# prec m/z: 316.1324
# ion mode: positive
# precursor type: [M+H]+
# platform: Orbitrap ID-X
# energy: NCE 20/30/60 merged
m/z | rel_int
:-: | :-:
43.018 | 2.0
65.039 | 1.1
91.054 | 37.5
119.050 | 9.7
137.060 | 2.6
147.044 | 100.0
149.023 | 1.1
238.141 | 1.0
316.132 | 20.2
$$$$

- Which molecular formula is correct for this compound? C21H17NO2
- Assigned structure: CC(=O)c1ccc(C(=O)Nc2ccccc2-c2ccccc2)cc1
